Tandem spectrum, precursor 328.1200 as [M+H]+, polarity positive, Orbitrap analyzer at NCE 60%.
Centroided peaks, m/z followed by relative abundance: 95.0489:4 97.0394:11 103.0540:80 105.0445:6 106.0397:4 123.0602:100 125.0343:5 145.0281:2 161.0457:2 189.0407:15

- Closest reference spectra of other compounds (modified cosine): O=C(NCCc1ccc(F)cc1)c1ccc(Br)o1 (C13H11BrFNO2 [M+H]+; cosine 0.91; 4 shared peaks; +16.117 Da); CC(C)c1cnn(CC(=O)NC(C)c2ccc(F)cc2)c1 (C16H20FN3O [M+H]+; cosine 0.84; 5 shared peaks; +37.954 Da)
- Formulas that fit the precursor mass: C16H22FNOS2 (+0.1 ppm), C16H14FN5O2 (-1.3 ppm), C13H23F2NO2S2 (-3.4 ppm), C9H19F2N7S2 (+4.8 ppm); 26 CHNOPSFCl formulas within 5 ppm
- Best-fit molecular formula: C16H14FN5O2
- Assigned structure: CC(NC(=O)Cc1nnc(-c2cnccn2)o1)c1ccc(F)cc1
- Structure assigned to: N-[1-(4-FLUOROPHENYL)ETHYL]-2-[5-(PYRAZIN-2-YL)-1,3,4-OXADIAZOL-2-YL]ACETAMIDE
